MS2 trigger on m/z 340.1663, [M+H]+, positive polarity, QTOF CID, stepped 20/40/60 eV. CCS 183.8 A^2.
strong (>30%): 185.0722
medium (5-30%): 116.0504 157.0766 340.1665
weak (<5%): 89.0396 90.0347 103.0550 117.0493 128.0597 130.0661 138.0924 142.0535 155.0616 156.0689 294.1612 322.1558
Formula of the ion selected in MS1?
C19H22N3O3+
Formula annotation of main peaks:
185.0722 C11H9N2O+; 157.0766 C10H9N2+; 116.0504 C8H6N+
Deduce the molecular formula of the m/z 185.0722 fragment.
C11H9N2O+
Neutral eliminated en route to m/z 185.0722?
C8H13NO2
Formula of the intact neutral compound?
C19H21N3O3
Substructures:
carboxylic acid, amide, benzene ring, piperidine, pyrazole
Deduced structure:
Cc1ccn(-c2ccc(C(=O)N3CC4CCC3C(C(=O)O)C4)cc2)n1
What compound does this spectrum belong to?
2-[4-(3-methyl-1H-pyrazol-1-yl)benzoyl]-2-azabicyclo[2.2.2]octane-6-carboxylic acid
